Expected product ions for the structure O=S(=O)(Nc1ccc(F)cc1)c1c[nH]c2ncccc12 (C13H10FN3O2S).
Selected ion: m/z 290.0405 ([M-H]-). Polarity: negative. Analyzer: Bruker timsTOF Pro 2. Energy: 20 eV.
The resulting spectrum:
116.0383 (5) [C7H4N2-] 117.0456 (97) [C7H5N2-] 132.0323 (6) 180.0001 (40) [C7H4N2O2S-] 226.0790 (13) 290.0415 (100) [C13H9FN3O2S-]
Ion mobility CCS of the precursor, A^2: 156.5
